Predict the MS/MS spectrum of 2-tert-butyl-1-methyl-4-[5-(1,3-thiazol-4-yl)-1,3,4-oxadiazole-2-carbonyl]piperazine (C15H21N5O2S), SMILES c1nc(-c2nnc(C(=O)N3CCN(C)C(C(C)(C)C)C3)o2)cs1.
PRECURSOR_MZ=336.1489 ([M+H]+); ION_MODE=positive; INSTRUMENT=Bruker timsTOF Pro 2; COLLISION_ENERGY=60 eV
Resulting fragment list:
#MZ	relative abundance [%]	ion
69.993	100
70.029	23	C3H4NO+
83.990	16	C3H2NS+
85.076	17	C4H9N2+
96.975	13
96.986	7
110.060	11	C6H8NO+
111.001	13
111.985	84
113.071	82	C5H9N2O+
123.997	11	C4H2N3S+
127.086	9	C6H11N2O+
137.016	8
151.991	33	C5H2N3OS+
154.008	18	C5H4N3OS+
154.033	11
